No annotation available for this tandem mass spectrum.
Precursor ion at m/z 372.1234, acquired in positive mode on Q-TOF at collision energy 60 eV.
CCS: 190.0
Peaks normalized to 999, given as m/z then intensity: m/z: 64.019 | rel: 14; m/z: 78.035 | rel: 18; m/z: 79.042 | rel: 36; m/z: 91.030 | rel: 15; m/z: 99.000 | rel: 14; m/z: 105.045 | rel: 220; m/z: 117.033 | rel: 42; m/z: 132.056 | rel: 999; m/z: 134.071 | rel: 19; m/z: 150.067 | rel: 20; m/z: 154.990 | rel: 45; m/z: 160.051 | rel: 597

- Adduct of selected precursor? [M+H]+
- Mass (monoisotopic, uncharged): 371.1149
- What's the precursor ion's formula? C18H19ClN5O2+
- Any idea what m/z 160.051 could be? C8H6N3O+
- Proposed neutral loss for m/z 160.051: C10H13ClN2O
- So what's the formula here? C18H18ClN5O2
- Write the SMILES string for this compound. c1(Cl)cc(NC(=O)c2cnc3cnn(C)c3c2)ccc1C(=O)NCCC
